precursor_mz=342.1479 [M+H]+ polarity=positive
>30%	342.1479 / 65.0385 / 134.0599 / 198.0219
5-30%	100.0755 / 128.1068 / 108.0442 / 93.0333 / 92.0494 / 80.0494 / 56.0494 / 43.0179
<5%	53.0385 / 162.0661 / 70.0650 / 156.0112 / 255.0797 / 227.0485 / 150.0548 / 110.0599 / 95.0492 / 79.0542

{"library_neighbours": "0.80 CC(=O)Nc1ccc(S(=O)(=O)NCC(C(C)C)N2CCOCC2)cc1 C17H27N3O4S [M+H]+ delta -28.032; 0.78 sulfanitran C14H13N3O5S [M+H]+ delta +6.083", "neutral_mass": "341.1409", "formula": "C15H23N3O4S", "fragments": "198.0219 C8H8NO3S+, 134.0599 C8H8NO+, 128.1068 C7H14NO+, 100.0755 C5H10NO+, 92.0494 C6H6N+, 80.0494 C5H6N+, 65.0385 C5H5+, 56.0494 C3H6N+", "smiles": "CC(=O)Nc1ccc(S(=O)(=O)NCCCN2CCOCC2)cc1", "instrument": "Orbitrap ID-X, MSn scans merged into one pseudo-MS2", "collision_energy": "stepped or merged NCE 20/40/45/60"}
